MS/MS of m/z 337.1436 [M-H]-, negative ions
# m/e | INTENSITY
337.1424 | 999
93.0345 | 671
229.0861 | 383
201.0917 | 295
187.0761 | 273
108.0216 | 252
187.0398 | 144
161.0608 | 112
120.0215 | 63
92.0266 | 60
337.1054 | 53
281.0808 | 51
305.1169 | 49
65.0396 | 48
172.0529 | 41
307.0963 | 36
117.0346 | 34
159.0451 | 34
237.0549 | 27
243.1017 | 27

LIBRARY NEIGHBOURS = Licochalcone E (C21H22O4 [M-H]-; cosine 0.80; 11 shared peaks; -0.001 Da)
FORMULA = C21H22O4
FRAGMENTS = 229.0861 C14H13O3-, 201.0917 C13H13O2-, 187.0761 C12H11O2-, 108.0216 C6H4O2-, 93.0345 C6H5O-
CLASS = Linear 1,3-diarylpropanoids / Chalcones and dihydrochalcones
SMILES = C=CC(C)(C)c1cc(C=CC(=O)c2ccc(OC)cc2)c(O)cc1O
INSTRUMENT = Orbitrap ID-X, MSn scans merged into one pseudo-MS2
COLLISION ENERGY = merged NCE 20/40/45/60
